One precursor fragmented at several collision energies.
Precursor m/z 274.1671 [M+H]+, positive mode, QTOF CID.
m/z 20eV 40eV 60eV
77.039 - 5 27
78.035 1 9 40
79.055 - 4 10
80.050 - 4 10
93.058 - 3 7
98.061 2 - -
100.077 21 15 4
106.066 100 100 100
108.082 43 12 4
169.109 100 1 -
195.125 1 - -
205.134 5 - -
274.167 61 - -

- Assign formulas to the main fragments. 169.109 C7H13N4O+; 108.082 C7H10N+; 106.066 C7H8N+; 100.077 C5H10NO+; 78.035 C5H4N+; 77.039 C6H5+
- Deduce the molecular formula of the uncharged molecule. C14H19N5O
- Propose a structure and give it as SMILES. CC(c1cccnc1)N1CCOC(Cn2ccnn2)C1
